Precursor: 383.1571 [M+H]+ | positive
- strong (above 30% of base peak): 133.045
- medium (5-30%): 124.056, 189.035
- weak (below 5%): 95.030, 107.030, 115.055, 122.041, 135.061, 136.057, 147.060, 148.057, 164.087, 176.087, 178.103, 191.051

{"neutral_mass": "382.1493", "formula": "C22H20F2N2O2", "fragments": "191.051 C11H8FO2+, 189.035 C11H6FO2+, 176.087 C11H11FN+, 133.045 C9H6F+, 124.056 C7H7FN+", "rdbe": "13", "groups": "amide, aniline nitrogen, benzene ring, pyrrolidine, furan, aryl fluoride", "smiles": "O=C(NCC1CCN(c2ccc(F)cc2)C1)c1ccc(-c2ccccc2F)o1", "instrument": "Bruker timsTOF Pro 2", "collision_energy": "60 eV", "ccs": "195.1"}
